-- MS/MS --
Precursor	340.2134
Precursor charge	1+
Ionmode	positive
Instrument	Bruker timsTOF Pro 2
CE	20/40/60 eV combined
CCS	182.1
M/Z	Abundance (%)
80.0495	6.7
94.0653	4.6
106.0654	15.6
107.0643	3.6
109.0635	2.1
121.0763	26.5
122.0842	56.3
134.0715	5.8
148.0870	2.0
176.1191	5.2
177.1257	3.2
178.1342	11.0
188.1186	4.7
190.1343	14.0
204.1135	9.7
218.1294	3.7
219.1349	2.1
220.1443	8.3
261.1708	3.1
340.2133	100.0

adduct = [M+H]+
formula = C19H25N5O
smiles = CC(NCC(=O)Nc1ccc(N2CCCCC2)nc1)c1ccncc1
name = N-[6-(piperidin-1-yl)pyridin-3-yl]-2-{[1-(pyridin-4-yl)ethyl]amino}acetamide
